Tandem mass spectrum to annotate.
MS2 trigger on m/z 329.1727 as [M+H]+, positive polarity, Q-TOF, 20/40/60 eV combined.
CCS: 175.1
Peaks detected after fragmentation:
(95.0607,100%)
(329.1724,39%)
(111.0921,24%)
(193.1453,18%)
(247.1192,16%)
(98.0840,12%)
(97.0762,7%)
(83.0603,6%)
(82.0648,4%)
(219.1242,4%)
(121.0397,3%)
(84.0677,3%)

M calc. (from [M+H]+): 329.1727 - 1.0073 = 328.1654 Da
Taking C16H20N6O2 from the 45 candidates at 10 ppm (+2.0 ppm error, RDBE 10).
Breaking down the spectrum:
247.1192 C12H15N4O2+, loss of C4H6N2
193.1453 C10H17N4+, loss of C6H4N2O2
111.0921 C6H11N2+, loss of C10H10N4O2
98.0840 C5H10N2+, loss of C11H11N4O2
95.0607 C5H7N2+, loss of C11H14N4O2
Give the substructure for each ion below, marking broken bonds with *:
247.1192 *CN1CCN(Cc2nc(-c3ccco3)no2)CC1
193.1453 *CN1CCN(Cc2nccn2C)CC1
111.0921 *CN1CCN(C*)CC1
95.0607 *Cc1nccn1C
Identified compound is 1-{[3-(furan-2-yl)-1,2,4-oxadiazol-5-yl]methyl}-4-[(1-methyl-1H-imidazol-2-yl)methyl]piperazine; C16H20N6O2; Cn1ccnc1CN1CCN(Cc2nc(-c3ccco3)no2)CC1
